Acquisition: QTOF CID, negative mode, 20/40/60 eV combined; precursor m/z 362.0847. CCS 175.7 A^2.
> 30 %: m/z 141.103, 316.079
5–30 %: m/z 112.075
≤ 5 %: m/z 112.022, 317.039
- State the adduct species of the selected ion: [M+HCOO]-
- Based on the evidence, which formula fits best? C12H19N3O3S2
- Identify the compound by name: N-{1-[(2,4-dimethyl-1,3-thiazol-5-yl)sulfonyl]piperidin-4-yl}acetamide
- Assigned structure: n1c(C)sc(S(=O)(=O)N2CCC(NC(C)=O)CC2)c1C
